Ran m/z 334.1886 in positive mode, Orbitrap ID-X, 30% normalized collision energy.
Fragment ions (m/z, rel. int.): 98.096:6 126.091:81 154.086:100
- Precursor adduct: [M+H]+
- So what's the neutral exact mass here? 333.1801
- Give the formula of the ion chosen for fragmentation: C16H24N5O3+
- Assign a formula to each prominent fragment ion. 154.086 C8H12NO2+; 126.091 C7H12NO+; 98.096 C6H12N+
- Anyone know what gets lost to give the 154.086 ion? C8H12N4O
- Molecular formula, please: C16H23N5O3
- Sum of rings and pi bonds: 8
- Report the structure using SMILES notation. O=C(CN1CCCCCC1=O)NC1CCN(c2ncc[nH]c2=O)C1
